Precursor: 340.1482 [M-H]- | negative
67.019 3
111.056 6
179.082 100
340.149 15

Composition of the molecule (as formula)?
C16H21F2N3O3
Label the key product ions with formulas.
179.082 C9H11N2O2-; 111.056 C5H7N2O-
Notes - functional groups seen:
amide, urea, piperazine, furan
Structure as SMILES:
O=C(NC1CCC(F)(F)CC1)N1CCN(C(=O)c2ccco2)CC1
Instrument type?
Bruker timsTOF Pro 2
Which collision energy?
20/40/60 eV combined
Collision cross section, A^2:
183.8
